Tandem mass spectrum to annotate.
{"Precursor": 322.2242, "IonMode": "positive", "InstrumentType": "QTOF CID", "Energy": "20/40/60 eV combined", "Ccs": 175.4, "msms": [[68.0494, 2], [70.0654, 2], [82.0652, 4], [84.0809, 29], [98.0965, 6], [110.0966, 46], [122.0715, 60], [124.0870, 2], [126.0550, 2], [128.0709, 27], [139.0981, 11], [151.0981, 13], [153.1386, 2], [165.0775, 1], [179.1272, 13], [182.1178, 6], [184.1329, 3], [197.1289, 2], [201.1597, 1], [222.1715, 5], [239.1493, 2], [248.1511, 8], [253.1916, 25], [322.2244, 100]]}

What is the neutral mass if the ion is [M+H]+? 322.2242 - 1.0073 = 321.2169 Da.
10 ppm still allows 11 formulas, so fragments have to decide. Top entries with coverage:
C16H27N5O2 +1.4 ppm, 95%
C13H28FN5O3 -2.2 ppm, 59%
C14H32N3O3P -3.8 ppm, 58%
C16H32FNO2S +9.8 ppm, 53%
Fragment-based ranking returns C16H27N5O2; error = +1.4 ppm, RDBE = 6.
The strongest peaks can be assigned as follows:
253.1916 C14H25N2O2+, loss of C2H3N3
151.0981 C7H11N4+, loss of C9H17NO2
139.0981 C6H11N4+, loss of C10H17NO2
128.0709 C6H10NO2+, loss of C10H18N4
122.0715 C6H8N3+, loss of C10H20N2O2
110.0966 C7H12N+, loss of C9H16N4O2
84.0809 C5H10N+, loss of C11H18N4O2; tetrahydropyridinium (piperidine type)
Our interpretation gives 2-methylpropyl 4-({5H,6H,7H,8H-[1,2,4]triazolo[1,5-a]pyridin-8-yl}amino)piperidine-1-carboxylate (C16H27N5O2): CC(C)COC(=O)N1CCC(NC2CCCn3ncnc32)CC1
